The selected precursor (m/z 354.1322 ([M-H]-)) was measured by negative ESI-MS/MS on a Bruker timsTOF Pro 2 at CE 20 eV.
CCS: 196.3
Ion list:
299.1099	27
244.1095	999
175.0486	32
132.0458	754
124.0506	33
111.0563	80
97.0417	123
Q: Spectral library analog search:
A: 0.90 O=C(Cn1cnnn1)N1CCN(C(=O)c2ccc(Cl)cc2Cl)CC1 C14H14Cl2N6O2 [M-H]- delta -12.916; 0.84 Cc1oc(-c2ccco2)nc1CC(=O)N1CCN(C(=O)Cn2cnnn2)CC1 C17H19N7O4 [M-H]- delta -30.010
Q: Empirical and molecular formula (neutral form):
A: C16H17N7O3
Q: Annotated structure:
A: Cc1ccc2oc(C(=O)N3CCN(C(=O)Cn4cnnn4)CC3)cc2n1
